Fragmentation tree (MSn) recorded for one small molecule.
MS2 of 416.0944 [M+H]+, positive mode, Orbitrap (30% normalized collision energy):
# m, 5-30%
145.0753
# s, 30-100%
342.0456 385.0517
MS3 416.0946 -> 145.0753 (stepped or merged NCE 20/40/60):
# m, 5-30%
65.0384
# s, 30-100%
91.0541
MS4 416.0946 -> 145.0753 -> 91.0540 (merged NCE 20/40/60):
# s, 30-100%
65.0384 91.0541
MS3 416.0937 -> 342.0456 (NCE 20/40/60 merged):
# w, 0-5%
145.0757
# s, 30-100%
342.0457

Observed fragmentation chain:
C19H19ClN5O2S+ -(C2H6N2O)-> C17H13ClN3OS+
formula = C19H18ClN5O2S
smiles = CNC(=O)NC(=O)CSc1nnc(Cc2ccccc2)n1-c1ccc(Cl)cc1
name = N-({[5-benzyl-4-(4-chlorophenyl)-4H-1,2,4-triazol-3-yl]sulfanyl}acetyl)-N'-methylurea
